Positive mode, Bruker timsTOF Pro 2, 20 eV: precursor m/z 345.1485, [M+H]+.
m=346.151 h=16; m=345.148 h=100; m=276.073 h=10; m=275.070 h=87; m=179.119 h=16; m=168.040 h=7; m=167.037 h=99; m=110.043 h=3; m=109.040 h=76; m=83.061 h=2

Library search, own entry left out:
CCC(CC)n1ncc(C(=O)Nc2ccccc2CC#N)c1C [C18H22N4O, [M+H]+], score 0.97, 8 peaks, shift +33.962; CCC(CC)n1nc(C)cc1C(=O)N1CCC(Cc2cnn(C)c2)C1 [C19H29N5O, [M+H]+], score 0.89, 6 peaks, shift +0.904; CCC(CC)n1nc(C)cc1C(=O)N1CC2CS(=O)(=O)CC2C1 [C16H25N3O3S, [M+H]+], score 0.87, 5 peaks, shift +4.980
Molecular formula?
C18H21ClN4O
Elucidated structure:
CCC(CC)n1ncc(C(=O)Nc2ccc(Cl)cc2CC#N)c1C
